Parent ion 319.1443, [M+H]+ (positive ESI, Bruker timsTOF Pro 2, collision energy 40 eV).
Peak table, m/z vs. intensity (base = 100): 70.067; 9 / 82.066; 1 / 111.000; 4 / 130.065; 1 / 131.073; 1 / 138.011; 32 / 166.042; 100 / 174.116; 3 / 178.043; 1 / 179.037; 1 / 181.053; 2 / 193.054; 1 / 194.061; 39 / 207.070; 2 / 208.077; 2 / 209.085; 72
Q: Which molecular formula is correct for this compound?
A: C15H19ClN6
Q: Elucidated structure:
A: Clc1cccc(N2CCN(Cc3nnnn3C3CC3)CC2)c1
